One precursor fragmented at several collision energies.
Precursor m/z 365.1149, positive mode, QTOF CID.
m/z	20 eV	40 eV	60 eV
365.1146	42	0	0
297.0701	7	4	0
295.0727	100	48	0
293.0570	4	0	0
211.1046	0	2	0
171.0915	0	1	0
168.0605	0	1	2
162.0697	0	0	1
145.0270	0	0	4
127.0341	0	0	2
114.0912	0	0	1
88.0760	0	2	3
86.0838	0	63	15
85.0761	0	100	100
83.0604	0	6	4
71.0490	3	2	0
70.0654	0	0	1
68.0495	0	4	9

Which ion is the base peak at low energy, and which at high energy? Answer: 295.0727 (C11H14F3N2O2S+) and 85.0761 (C4H9N2+), respectively.
Adduct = [M+H]+
Fragments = 295.0727 C11H14F3N2O2S+; 86.0838 C4H10N2+; 85.0761 C4H9N2+
Formula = C15H19F3N2O3S
Smiles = FC(F)(F)c1ccccc1S(=O)(=O)N1CCN(C(=O)C(C)C)CC1
